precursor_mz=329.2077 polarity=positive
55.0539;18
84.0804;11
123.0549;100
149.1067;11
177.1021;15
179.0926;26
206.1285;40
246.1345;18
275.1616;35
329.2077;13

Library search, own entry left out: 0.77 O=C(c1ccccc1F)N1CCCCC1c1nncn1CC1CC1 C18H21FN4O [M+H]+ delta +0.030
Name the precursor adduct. [M+H]+
Formulas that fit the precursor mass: C22H26F2 (+0.5 ppm), C13H29FN2O6 (-1.6 ppm), C17H24N6O (-2.2 ppm), C19H27F3O (-3.0 ppm); 13 CHNOPSFCl formulas within 5 ppm
What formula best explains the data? C17H24N6O
Parent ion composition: C17H25N6O+
Annotated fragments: 275.1616 C13H19N6O+, 206.1285 C11H16N3O+, 179.0926 C8H11N4O+, 123.0549 C6H7N2O+, 55.0539 C4H7+
Structural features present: amide; piperidine; pyrazole
Q: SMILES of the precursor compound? CCn1nccc1C(=O)N1CCCCC1c1nncn1CC1CC1
Putative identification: 2-[4-(CYCLOPROPYLMETHYL)-4H-1,2,4-TRIAZOL-3-YL]-1-(1-ETHYL-1H-PYRAZOLE-5-CARBONYL)PIPERIDINE
MS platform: Orbitrap ID-X
Collision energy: NCE 30%
